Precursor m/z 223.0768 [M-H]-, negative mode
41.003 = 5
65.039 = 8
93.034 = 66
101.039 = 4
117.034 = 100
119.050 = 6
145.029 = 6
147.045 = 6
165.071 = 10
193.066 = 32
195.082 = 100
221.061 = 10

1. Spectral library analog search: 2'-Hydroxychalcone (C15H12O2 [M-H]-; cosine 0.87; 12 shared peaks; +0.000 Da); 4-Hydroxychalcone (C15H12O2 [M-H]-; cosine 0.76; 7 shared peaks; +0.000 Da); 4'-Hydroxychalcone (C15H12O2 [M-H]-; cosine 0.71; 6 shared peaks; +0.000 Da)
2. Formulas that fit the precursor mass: C6H14FN4O2P (+1.1 ppm), C15H12O2 (+1.5 ppm), C9H18Cl2N2 (-2.8 ppm), C5H10F2N6O2 (+3.3 ppm), C12H13FO3 (-3.6 ppm); 9 CHNOPSFCl formulas within 5 ppm
3. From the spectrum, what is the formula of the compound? C15H12O2
4. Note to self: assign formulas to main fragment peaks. 195.082 C14H11O-; 145.029 C9H5O2-; 117.034 C8H5O-; 93.034 C6H5O-; 65.039 C5H5-
5. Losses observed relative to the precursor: CO (carbon monoxide) to 195.082; C6H6 (benzene) to 145.029
6. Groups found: ketone; phenol; benzene ring
7. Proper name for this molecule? 2-Hydroxychalcone
8. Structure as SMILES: O=C(C=Cc1ccccc1O)c1ccccc1
9. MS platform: Orbitrap ID-X
10. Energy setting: NCE 60%
